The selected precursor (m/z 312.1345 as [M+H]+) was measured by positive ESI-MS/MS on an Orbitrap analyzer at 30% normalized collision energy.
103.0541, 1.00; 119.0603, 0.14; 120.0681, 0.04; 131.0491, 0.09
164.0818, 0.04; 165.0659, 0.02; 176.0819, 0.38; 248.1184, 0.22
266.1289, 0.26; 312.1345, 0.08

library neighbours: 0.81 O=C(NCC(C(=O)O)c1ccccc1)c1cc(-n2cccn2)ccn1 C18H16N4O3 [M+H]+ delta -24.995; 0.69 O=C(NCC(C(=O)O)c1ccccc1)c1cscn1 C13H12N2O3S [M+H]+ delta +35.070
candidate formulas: C17H17N3O3 (+0.7 ppm), C12H20F3N3OS (-2.2 ppm), C14H18FN3O4 (-2.9 ppm); 18 CHNOPSFCl formulas within 5 ppm
formula: C17H17N3O3
fragments: 266.1289 C16H16N3O+, 248.1184 C16H14N3+, 176.0819 C9H10N3O+, 119.0603 C7H7N2+, 103.0541 C8H7+
smiles: O=C(NCC(C(=O)O)c1ccccc1)c1ccnc(C2CC2)n1
